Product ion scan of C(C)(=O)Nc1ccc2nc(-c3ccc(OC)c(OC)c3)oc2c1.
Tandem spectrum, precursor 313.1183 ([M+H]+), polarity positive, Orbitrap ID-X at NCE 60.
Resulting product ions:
# mass	I(rel)
297.0874	1.00
269.0923	0.32
268.0845	0.06
256.0605	0.08
255.0766	0.14
252.0895	0.12
240.0895	0.09
238.0739	0.08
228.0657	0.06
227.0817	0.09
210.0790	0.09
198.0789	0.12
